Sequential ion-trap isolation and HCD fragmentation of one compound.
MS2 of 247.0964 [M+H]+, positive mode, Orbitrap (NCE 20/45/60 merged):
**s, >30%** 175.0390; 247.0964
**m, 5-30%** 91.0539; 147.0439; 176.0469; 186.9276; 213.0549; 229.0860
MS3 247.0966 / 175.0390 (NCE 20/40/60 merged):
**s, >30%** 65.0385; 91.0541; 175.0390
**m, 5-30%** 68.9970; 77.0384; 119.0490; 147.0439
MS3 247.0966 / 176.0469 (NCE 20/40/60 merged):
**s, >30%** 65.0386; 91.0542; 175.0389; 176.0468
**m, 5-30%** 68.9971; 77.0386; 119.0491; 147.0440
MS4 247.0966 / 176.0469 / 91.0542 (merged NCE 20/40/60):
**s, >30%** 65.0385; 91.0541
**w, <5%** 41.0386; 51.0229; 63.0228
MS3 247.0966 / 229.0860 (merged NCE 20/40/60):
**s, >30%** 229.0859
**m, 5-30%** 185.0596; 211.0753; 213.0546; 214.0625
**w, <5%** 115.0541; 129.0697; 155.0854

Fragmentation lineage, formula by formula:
C14H15O4+, minus C4H8O gives C10H7O3+
C14H15O4+, minus C4H7O gives C10H8O3+
C14H15O4+, minus H2O gives C14H13O3+
Q: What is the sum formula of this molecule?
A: C14H14O4
Q: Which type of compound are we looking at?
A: Phenylpropanoids and polyketides > Coumarins and derivatives > Furanocoumarins
Q: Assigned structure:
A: c12cc3c(cc1ccc(=O)o2)CC(C(C)(C)O)O3
Q: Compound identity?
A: Nodakenetin
